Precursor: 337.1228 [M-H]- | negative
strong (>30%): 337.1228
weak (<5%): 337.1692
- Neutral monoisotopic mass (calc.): 338.1300
- Anyone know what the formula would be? C16H22N2O4S
- Determine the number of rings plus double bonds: 7
- Instrument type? Orbitrap ID-X
- Which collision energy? NCE 20
